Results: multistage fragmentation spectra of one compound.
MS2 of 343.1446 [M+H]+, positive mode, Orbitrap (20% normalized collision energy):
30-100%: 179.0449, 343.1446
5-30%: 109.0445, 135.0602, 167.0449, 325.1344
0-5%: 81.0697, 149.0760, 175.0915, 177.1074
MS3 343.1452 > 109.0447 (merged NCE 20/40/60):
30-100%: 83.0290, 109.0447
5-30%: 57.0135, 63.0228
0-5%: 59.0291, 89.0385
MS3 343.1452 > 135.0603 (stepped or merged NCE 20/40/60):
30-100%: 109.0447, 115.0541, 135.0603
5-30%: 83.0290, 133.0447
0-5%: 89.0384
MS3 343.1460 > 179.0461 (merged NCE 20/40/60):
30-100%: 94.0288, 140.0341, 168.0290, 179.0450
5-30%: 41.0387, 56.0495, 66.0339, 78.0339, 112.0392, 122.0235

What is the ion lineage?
C19H20FN2O3+ -(C12H14N2O3)-> C7H6F+
C19H20FN2O3+ -(C10H12N2O3)-> C9H8F+
C19H20FN2O3+ -(C11H13F)-> C8H7N2O3+
FORMULA: C19H19FN2O3
SMILES: O=C(O)c1cccc(C(=O)N2CCCCC2Cc2ccc(F)cc2)n1
